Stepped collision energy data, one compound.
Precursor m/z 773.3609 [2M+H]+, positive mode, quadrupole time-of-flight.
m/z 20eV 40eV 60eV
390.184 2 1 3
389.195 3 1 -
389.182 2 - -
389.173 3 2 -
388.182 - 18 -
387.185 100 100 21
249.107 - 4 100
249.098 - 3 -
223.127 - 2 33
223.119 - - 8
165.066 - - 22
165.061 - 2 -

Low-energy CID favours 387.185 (C20H27N4O2S+), whereas high-energy CID favours 249.107 (C13H17N2OS+).
Formula	C20H26N4O2S
Smiles	COc1ccncc1CNC(=O)N1CCCC(c2nc3c(s2)CCCC3)C1
